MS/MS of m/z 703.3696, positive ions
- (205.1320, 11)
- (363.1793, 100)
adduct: [2M+Na]+
formula: C19H24N4O2
precursor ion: C38H48N8NaO4+
fragments: 363.1793 C19H24N4NaO2+; 205.1320 C10H18N2NaO+
smiles: N#Cc1cccc(CNC(=O)N2CCC(N3CCCCC3=O)CC2)c1
name: N-[(3-cyanophenyl)methyl]-2-oxo-[1,4'-bipiperidine]-1'-carboxamide
instrument: Bruker timsTOF Pro 2
collision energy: stepped 20/40/60 eV
ccs: 253.7
